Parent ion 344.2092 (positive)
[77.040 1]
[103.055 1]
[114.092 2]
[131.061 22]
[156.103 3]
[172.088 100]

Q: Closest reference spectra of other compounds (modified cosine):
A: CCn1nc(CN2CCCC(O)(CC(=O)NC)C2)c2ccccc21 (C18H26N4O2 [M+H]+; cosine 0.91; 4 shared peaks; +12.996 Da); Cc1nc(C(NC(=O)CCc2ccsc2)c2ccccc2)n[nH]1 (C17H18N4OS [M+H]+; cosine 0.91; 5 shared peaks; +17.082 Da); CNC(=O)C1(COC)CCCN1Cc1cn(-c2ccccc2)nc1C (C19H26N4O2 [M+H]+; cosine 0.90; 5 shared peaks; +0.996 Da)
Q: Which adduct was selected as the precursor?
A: [M+H]+
Q: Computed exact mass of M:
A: 343.2008
Q: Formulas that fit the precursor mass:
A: C16H30N3O3P (-1.6 ppm), C18H25N5O2 (+3.2 ppm), C10H29N7O4S (+5.1 ppm), C23H25N3 (-8.5 ppm); 27 CHNOPSFCl formulas within 10 ppm
Q: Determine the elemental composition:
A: C18H25N5O2
Q: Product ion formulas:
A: 172.088 C10H10N3+; 156.103 C8H14NO2+
Q: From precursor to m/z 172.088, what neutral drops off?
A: C8H16N2O2
Q: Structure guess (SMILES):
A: c1ccccc1C(NC(=O)CCNC(=O)C(C)(C)C)c1n[nH]c(C)n1
Q: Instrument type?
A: Bruker timsTOF Pro 2
Q: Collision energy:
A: 40 eV
Q: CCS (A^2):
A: 184.8
